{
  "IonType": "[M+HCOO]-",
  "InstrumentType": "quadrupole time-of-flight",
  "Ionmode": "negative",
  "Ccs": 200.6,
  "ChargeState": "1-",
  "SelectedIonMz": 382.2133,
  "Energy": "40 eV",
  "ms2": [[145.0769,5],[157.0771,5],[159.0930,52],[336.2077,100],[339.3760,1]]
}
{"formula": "C21H27N3O", "fragments": "336.2077 C21H26N3O-; 159.0930 C10H11N2-; 157.0771 C10H9N2-; 145.0769 C9H9N2-", "groups": "amide; benzene ring; imidazole", "smiles": "Cc1cc2ncn(CC(=O)NC34CC5CC(CC(C5)C3)C4)c2cc1C"}
